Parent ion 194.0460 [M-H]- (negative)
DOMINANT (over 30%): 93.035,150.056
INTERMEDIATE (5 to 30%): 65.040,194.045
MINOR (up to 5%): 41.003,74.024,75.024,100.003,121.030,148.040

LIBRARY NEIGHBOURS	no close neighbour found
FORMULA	C9H9NO4
FRAGMENTS	150.056 C8H8NO2-, 93.035 C6H5O-, 65.040 C5H5-
NEUTRAL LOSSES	CO2 (carbon dioxide) to 150.056
SMILES	O=C(O)CNC(=O)c1ccccc1O
NAME	Salicyluric acid
INSTRUMENT	Orbitrap ID-X, MSn scans merged into one pseudo-MS2
COLLISION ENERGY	merged NCE 20/30/40/60
